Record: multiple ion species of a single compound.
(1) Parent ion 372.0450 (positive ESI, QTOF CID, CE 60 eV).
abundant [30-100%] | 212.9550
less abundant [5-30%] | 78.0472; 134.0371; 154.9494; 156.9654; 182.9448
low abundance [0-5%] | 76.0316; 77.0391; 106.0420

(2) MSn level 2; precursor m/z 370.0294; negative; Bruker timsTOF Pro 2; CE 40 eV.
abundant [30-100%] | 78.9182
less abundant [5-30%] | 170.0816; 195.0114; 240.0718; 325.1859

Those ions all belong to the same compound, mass 371.0377 from 372.0450 as [M+H]+; 371.0367 from 370.0294 as [M-H]-.
Question: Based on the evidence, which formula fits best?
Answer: C15H18BrNO5
Question: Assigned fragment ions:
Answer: from the [M-H]- precursor, 170.0816 C8H12NO3-, 78.9182 Br-
Question: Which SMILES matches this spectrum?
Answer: C1Oc2cc(Br)c(CNC3(CC(=O)O)CCOCC3)cc2O1
